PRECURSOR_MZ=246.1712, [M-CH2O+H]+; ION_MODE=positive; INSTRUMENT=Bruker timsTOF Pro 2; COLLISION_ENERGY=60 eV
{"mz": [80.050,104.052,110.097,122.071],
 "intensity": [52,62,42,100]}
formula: C14H21N5O
smiles: CN(CCN1CCOC(C)(C)C1)c1nccnc1C#N
